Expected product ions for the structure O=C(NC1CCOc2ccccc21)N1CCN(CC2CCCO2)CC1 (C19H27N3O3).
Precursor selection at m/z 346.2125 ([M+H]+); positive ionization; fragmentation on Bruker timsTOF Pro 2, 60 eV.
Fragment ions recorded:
strong (>30%): 105.0703 133.0655
medium (5-30%): 67.0546 77.0384 79.0544 85.0651 87.0917 99.0917 103.0547 128.1080 171.1496
weak (<5%): 115.0542
Ion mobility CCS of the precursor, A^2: 188.3
